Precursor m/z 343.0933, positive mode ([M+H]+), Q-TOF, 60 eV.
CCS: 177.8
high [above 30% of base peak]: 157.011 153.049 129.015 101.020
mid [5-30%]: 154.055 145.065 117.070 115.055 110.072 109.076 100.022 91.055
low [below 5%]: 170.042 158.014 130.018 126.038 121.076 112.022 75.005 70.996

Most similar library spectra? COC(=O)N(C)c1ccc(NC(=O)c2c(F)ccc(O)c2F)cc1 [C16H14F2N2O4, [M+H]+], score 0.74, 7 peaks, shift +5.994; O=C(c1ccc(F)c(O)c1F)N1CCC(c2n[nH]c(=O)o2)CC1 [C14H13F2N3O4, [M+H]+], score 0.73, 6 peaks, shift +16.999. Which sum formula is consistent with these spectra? C15H16F2N2O3S. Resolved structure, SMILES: COC(C)c1nc(CN(C)C(=O)c2cc(F)c(O)c(F)c2)cs1.
